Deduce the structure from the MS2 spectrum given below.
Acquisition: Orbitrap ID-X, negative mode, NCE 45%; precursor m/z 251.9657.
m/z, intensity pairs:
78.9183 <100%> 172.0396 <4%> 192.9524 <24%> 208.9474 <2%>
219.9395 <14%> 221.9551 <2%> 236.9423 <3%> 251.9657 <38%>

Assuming [M-H]-, what neutral mass results? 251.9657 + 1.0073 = 252.9730 Da.
Elemental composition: C10H8BrNO2, -3.4 ppm, RDBE 7.
Assign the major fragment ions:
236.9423 C9H4BrNO2-, loss of a methyl radical (CH3)
219.9395 C9H3BrNO-, loss of methanol (CH4O)
192.9524 C8H4BrN-, loss of C2H3O2
172.0396 C10H6NO2-, loss of hydrogen bromide (BrH)
78.9183 Br-, loss of C10H7NO2; bromide
Which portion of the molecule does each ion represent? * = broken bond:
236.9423 *OC(=O)c1c[nH]c2ccc(Br)cc12
219.9395 *C(=O)c1c[nH]c2ccc(Br)cc12
192.9524 *c1c[nH]c2ccc(Br)cc12
172.0396 *c1ccc2[nH]cc(C(=O)OC)c2c1
Which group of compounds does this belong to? Organoheterocyclic compounds > Indoles and derivatives
The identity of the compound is COC(=O)c1c[nH]c2ccc(Br)cc12, formula C10H8BrNO2.
